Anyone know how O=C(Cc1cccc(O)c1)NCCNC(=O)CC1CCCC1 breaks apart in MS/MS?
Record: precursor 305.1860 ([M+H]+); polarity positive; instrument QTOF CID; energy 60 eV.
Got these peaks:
• 107.0495;100 C7H7O+
• 77.0384;16 C6H5+
• 83.0854;9 C6H11+
• 178.0863;8 C10H12NO2+
• 154.1229;7 C9H16NO+
• 79.0540;6 C6H7+
• 134.0610;4 C8H8NO+
